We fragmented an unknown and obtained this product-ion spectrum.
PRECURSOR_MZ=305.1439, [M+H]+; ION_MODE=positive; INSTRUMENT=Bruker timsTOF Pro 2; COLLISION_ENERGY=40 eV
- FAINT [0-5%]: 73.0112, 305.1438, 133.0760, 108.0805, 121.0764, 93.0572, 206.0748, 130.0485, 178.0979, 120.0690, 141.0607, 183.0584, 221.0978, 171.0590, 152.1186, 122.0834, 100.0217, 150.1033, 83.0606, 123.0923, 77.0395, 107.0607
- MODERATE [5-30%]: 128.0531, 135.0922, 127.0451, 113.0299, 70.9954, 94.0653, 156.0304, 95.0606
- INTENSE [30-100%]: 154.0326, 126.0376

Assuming [M+H]+, what neutral mass results? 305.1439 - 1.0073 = 304.1366 Da.
32 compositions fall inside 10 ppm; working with C15H20N4OS (+2.8 ppm; RDBE 8).
Major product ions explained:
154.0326 C7H8NOS+, loss of C8H13N3
135.0922 C8H11N2+, loss of C7H10N2OS
128.0531 C6H10NS+, loss of C9H11N3O
127.0451 C6H9NS+, loss of C9H12N3O
126.0376 C6H8NS+, loss of C9H13N3O
113.0299 C5H7NS+, loss of C10H14N3O
95.0606 C5H7N2+, loss of C10H14N2OS
94.0653 C6H8N+, loss of C9H13N3OS
The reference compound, CCc1nc(C)c(C(=O)N2CCCC2c2cnn(C)c2)s1, has the formula C15H20N4OS.
